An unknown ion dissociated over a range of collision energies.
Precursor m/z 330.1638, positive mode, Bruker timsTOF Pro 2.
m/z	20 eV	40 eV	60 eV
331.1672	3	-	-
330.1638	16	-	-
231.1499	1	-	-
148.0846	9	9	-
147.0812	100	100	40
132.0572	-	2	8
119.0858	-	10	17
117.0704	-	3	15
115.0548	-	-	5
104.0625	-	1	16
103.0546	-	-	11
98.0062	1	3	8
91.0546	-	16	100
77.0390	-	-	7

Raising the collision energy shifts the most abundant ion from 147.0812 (C10H11O+) to 91.0546 (C7H7+).
Q: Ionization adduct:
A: [M+H]+
Q: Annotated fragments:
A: 147.0812 C10H11O+, 119.0858 C9H11+, 117.0704 C9H9+, 104.0625 C8H8+, 103.0546 C8H7+, 91.0546 C7H7+
Q: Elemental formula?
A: C18H23N3OS
Q: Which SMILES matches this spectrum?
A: CC(C)c1ccc(C(=O)N2CCN(Cc3cncs3)CC2)cc1
Q: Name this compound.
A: 1-[4-(propan-2-yl)benzoyl]-4-[(1,3-thiazol-5-yl)methyl]piperazine
